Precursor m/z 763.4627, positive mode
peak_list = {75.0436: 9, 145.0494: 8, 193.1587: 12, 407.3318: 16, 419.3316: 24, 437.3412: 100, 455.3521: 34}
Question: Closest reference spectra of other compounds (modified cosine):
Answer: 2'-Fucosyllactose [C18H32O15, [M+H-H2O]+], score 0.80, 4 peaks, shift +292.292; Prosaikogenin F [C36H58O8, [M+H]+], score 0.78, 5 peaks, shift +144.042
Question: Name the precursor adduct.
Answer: [M+H-H2O]+
Question: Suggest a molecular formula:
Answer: C42H68O13
Question: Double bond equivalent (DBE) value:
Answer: 9
Question: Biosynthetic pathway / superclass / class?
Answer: Terpenoids / Triterpenoids
Question: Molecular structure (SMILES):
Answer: CC1OC(OC2CCC3(C)C(CCC4(C)C3C=CC3=C5CC(C)(C)CCC5(CO)C(O)CC34C)C2(C)CO)C(O)C(OC2OC(CO)C(O)C(O)C2O)C1O
Question: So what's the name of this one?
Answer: saikosaponin B
Question: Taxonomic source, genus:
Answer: Bupleurum
Question: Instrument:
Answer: Orbitrap ID-X
Question: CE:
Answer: NCE 15%
